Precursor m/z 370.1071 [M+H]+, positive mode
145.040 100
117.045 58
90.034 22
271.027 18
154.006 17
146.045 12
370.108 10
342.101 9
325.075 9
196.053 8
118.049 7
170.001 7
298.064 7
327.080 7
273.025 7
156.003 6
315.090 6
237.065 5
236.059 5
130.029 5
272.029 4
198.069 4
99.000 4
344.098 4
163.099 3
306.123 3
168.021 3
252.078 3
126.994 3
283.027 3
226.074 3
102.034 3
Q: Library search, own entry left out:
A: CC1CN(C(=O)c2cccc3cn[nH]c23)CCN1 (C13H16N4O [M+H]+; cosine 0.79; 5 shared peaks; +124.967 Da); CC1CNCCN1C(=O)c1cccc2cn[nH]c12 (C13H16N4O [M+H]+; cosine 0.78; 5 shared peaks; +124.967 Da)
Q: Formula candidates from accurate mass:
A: C18H16ClN5O2 (+1.5 ppm), C12H17F2N3O8 (+3.9 ppm), C15H17ClF5N3 (-8.9 ppm); 120 CHNOPSFCl formulas within 10 ppm
Q: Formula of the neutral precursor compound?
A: C18H16ClN5O2
Q: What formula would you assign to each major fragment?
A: 298.064 C17H13ClNO2+, 198.069 C10H13ClNO+, 196.053 C10H11ClNO+, 170.001 C7H5ClNO2+, 154.006 C7H5ClNO+, 130.029 C8H4NO+, 99.000 C5H4Cl+, 90.034 C6H4N+
Q: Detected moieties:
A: amide, benzene ring, aryl chloride
Q: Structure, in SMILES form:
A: CCC1CN(C(=O)c2cccc(-n3cnnn3)c2)c2cccc(Cl)c2O1
Q: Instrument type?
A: Bruker timsTOF Pro 2
Q: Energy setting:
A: stepped 20/40/60 eV
Q: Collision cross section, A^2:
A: 186.4
